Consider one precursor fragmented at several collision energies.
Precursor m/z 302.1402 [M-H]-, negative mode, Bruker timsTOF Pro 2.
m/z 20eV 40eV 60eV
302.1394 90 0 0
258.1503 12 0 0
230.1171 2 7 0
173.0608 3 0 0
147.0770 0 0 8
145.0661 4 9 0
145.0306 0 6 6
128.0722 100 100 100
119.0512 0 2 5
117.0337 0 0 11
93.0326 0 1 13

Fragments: 258.1503 C16H20NO2-, 128.0722 C6H10NO2-, 117.0337 C8H5O-
Formula: C17H21NO4
Name: 1-[2-(3,4-dihydro-2H-1-benzopyran-4-yl)acetyl]piperidine-2-carboxylic acid
Smiles: O=C(O)C1CCCCN1C(=O)CC1CCOc2ccccc21
